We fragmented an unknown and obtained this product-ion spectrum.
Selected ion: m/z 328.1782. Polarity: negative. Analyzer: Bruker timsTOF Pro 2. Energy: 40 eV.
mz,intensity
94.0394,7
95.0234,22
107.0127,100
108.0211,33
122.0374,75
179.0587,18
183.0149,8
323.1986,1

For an [M-H]- ion, the uncharged species has mass 328.1782 + 1.0073 = 329.1855 Da.
Even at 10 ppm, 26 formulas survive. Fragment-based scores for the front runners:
C17H23N5O2 +0.9 ppm, 97%
C14H24FN5O3 -2.6 ppm, 97%
C12H24ClN9 +3.5 ppm, 97%
C15H28N3O3P -4.1 ppm, 97%
C16H28ClN3O2 -4.6 ppm, 97%
Tie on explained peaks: C17H23N5O2 vs C12H24ClN9. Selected C17H23N5O2 at +0.9 ppm, RDBE 9.
How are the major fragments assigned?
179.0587 C7H7N4O2-, loss of C10H15N
122.0374 C5H4N3O-, loss of C12H18N2O
108.0211 C4H2N3O-, loss of C13H20N2O
95.0234 C4H3N2O-, loss of C13H19N3O
94.0394 C4H4N3-, loss of C13H18N2O2
Cleaved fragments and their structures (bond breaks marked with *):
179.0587 *C(=O)Nc1cnn(CC(=O)NC)c1
108.0211 *C(=O)Nc1cnn(*)c1
94.0394 *Cn1cc(N*)cn1
Record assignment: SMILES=c1ccccc1C(C(=O)Nc1cnn(CC(=O)NC)c1)N(C)CC; formula=C17H23N5O2
